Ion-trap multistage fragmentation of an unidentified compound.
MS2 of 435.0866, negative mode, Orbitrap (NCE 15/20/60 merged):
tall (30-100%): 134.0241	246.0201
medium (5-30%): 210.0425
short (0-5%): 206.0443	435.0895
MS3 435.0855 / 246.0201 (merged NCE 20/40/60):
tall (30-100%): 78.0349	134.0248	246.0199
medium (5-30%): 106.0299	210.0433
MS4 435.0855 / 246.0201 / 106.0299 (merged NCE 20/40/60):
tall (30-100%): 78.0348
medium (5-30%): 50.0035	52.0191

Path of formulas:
C22H16ClN4O4-, minus C7H12ClN3O gives C15H4NO3-, minus C9O2 gives C6H4NO-
{"adduct": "[M-H]-", "formula": "C22H17ClN4O4", "smiles": "COc1ccc(-c2nnc(COc3ccc(NC(=O)c4cccnc4Cl)cc3)o2)cc1", "name": "2-CHLORO-N-(4-{[5-(4-METHOXYPHENYL)-1,3,4-OXADIAZOL-2-YL]METHOXY}PHENYL)PYRIDINE-3-CARBOXAMIDE"}
